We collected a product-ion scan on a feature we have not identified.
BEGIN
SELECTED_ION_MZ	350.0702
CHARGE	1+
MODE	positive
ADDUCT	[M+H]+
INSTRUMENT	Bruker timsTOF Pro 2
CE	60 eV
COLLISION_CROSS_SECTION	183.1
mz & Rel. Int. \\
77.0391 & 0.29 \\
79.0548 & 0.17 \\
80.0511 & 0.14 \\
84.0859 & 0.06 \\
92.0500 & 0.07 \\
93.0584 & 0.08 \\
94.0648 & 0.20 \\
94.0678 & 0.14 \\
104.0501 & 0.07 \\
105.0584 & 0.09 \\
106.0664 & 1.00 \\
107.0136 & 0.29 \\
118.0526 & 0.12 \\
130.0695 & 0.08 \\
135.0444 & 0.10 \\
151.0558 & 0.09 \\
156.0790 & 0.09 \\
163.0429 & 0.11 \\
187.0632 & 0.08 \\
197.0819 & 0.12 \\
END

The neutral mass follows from [M+H]+ as 350.0702 - 1.0073 = 349.0629 Da.
Accurate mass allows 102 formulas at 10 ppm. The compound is C16H15NO6S (+2.6 ppm, 10 rings plus double bonds).
Can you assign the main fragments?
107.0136 C6H3O2+, loss of C10H13NO4S
106.0664 C7H8N+, loss of C9H8O6S
94.0648 C6H8N+, loss of C10H8O6S
79.0548 C6H7+, loss of C10H9NO6S
77.0391 C6H5+, loss of C10H11NO6S; phenyl
Fragment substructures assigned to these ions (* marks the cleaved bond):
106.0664 *Cc1cccc(N*)c1
94.0648 *Nc1cccc(*)c1
79.0548 *c1cccc(*)c1
77.0391 *c1cccc(*)c1
Annotation: c1ccc(CC(=O)O)cc1NS(=O)(=O)c1cccc2c1OCCO2, C16H15NO6S
